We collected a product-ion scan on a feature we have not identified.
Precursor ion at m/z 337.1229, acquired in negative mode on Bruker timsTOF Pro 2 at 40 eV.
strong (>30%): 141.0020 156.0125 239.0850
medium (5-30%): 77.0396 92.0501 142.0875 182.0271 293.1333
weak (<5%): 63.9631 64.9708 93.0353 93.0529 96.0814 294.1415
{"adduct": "[M-H]-", "formula": "C16H22N2O4S", "groups": "carboxylic acid; tertiary amine; sulfonamide; benzene ring", "smiles": "O=C(O)C1(CN2CCCN(S(=O)(=O)c3ccccc3)CC2)CC1"}
